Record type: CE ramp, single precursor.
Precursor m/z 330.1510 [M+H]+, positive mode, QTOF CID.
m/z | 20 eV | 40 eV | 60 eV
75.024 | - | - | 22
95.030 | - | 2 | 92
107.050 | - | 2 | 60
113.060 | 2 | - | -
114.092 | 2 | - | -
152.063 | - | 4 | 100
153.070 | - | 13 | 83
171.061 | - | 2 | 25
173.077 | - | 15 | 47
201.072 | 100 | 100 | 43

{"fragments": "201.072 C13H10FO+, 173.077 C12H10F+, 171.061 C12H8F+, 153.070 C12H9+, 95.030 C6H4F+", "formula": "C19H20FNO3", "smiles": "O=C(NCc1ccc(Oc2ccc(F)cc2)cc1)C1CCOCC1"}
